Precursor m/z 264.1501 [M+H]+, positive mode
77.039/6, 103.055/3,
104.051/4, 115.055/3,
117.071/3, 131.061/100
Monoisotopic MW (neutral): 263.1422
Possible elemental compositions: C17H17N3 (+2.2 ppm), C9H18F5N3 (+2.8 ppm), C7H15F2N9 (+3.7 ppm); 9 CHNOPSFCl formulas within 10 ppm
Suggest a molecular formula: C17H17N3
Top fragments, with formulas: 131.061 C8H7N2+, 117.071 C9H9+, 115.055 C9H7+, 103.055 C8H7+, 77.039 C6H5+
Substructure-indicative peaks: 77.039 = phenyl
Connectivity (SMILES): c1ccc2c(c1)CC2CNCc1cccc2cn[nH]c12
Name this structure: ({bicyclo[4.2.0]octa-1,3,5-trien-7-yl}methyl)[(1H-indazol-7-yl)methyl]amine
Instrument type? Bruker timsTOF Pro 2
CE: 40 eV
Collision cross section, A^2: 161.9
